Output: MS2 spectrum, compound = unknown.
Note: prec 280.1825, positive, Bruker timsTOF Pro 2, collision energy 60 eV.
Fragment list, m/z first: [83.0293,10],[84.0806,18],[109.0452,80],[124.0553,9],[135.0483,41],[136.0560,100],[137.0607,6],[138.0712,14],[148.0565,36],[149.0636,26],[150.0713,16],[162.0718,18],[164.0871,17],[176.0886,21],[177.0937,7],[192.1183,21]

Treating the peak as [M+H]+ leaves a neutral of 280.1825 - 1.0073 = 279.1752 Da.
A 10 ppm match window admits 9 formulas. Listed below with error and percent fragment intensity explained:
C15H22FN3O +1.9 ppm, 99%
C12H23F2N3O2 -2.2 ppm, 9%
C8H19F2N9 +7.4 ppm, 52%
C10H25N5O2S +8.3 ppm, 78%
C15H22FN3O accounts for m/z 109.0452 as C7H6F+, something the runner-up C10H25N5O2S cannot do.
On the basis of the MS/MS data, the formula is C15H22FN3O (+1.9 ppm; 6 rings and double bonds).
The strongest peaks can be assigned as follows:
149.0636 C9H8FN+, loss of C6H15N2O
148.0565 C9H7FN+, loss of C6H16N2O
136.0560 C8H7FN+, loss of C7H16N2O
135.0483 C8H6FN+, loss of C7H17N2O
109.0452 C7H6F+, loss of C8H17N3O; fluorobenzyl
Annotated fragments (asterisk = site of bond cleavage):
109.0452 *c1ccc(F)cc1C
Structure: Cc1cc(F)ccc1N1CCCC(NC(=O)C(C)N)C1 (C15H22FN3O).
